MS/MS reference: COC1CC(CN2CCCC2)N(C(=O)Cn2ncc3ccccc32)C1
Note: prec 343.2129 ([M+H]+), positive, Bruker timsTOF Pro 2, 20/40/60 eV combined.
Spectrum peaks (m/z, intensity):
mz,intensity,formula
343.214,100,C19H27N4O2+
272.140,27,C15H18N3O2+
225.160,5,C12H21N2O2+
185.166,6,C10H21N2O+
142.087,22,C7H12NO2+
136.113,4,C9H14N+
131.061,69,C8H7N2+
114.092,11,C6H12NO+
104.051,5,
103.055,6,
84.081,3,C5H10N+
82.065,18,C5H8N+
77.039,4,C6H5+
